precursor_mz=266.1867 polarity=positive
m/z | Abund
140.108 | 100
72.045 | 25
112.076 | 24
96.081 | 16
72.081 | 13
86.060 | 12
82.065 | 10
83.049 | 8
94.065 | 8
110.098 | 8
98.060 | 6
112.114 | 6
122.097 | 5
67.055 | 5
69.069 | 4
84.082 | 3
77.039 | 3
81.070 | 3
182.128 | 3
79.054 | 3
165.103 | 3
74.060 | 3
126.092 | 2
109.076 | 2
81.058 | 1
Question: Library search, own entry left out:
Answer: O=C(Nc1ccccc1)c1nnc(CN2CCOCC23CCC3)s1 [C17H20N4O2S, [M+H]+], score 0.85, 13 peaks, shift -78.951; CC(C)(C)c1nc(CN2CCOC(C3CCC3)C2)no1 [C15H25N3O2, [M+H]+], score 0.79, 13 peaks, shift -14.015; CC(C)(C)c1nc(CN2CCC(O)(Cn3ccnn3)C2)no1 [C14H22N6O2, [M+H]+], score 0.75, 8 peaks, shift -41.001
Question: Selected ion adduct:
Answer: [M+H]+
Question: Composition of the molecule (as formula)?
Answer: C14H23N3O2
Question: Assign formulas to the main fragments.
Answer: 140.108 C8H14NO+; 112.076 C6H10NO+; 96.081 C6H10N+; 72.081 C4H10N+; 72.045 C3H6NO+
Question: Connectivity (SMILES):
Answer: CC(C)(C)c1nc(CN2CCOCC3(CC3)C2)no1
Question: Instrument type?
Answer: Bruker timsTOF Pro 2
Question: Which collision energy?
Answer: 40 eV
Question: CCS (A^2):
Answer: 164.2
